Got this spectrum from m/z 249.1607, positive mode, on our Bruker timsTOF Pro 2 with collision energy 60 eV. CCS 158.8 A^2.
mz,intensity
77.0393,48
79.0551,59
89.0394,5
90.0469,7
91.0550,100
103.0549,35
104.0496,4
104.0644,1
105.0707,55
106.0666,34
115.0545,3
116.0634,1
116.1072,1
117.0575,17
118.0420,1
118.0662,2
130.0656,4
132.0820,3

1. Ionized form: [M+H]+
2. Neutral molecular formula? C14H20N2O2
3. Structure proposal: CCC1CN(C(=O)C(N)c2ccccc2)CCO1
4. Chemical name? 2-amino-1-(2-ethylmorpholin-4-yl)-2-phenylethan-1-one
